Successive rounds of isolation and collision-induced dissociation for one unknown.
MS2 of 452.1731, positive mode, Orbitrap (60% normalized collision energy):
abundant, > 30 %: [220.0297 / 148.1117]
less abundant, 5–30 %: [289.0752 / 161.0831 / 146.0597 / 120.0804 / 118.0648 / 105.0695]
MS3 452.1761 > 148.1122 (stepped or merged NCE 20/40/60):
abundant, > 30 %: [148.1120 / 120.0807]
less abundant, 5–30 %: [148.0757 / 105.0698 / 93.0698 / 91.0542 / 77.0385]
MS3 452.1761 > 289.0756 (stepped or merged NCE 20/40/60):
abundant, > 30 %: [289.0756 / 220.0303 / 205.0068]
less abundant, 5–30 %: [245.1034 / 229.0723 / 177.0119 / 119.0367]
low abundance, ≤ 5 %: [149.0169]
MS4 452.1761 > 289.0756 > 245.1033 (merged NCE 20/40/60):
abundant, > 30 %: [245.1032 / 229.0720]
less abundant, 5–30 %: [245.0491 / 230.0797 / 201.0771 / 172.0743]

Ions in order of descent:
C23H26N5O3S+ -(C13H12N4O3S)-> C10H14N+
C23H26N5O3S+ -(C10H13NO)-> C13H13N4O2S+ -(CS)-> C12H13N4O2+
Q: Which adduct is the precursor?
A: [M+H]+
Q: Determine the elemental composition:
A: C23H25N5O3S
Q: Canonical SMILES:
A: CCN(C(=O)CSc1nc2cc(OC)c(OC)cc2c2nc(C)nn12)c1cccc(C)c1
